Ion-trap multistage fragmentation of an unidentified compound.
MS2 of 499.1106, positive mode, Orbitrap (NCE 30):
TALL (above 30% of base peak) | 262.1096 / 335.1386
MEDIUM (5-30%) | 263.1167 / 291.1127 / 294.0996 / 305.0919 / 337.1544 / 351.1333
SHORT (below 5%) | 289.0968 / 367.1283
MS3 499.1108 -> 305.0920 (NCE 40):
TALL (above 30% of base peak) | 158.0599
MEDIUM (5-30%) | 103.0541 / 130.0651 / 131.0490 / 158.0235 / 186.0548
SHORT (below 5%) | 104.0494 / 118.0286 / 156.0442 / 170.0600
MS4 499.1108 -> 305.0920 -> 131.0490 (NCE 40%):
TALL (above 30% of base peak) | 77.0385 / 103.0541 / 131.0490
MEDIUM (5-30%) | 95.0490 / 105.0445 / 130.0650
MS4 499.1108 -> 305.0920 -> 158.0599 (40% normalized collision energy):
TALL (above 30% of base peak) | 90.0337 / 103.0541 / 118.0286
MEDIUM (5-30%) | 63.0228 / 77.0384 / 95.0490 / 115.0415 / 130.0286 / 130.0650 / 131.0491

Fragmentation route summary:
C23H23N4O5S2+ -(C5H10N2O2S2)-> C18H13N2O3+ -(C9H6N2O2)-> C9H7O+
C23H23N4O5S2+ -(C5H10N2O2S2)-> C18H13N2O3+ -(C8H5NO2)-> C10H8NO+
{"adduct": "[M+H]+", "formula": "C23H22N4O5S2", "smiles": "c1ccccc1N1C(=O)C(Nc2ccc(S(=O)(=O)Nc3nccs3)cc2)=CC1(C)C(=O)OCC"}
